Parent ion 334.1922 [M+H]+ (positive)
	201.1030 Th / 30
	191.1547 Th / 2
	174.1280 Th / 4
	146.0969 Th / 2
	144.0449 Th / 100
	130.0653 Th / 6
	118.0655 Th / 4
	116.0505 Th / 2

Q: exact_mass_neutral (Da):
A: 333.1841
Q: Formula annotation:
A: C21H23N3O
Q: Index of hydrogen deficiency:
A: 12
Q: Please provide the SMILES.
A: O=C(NCCCN1CCc2ccccc2C1)c1cc2ccccc2[nH]1
Q: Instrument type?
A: Bruker timsTOF Pro 2
Q: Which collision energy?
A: 40 eV
Q: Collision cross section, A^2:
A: 183.6
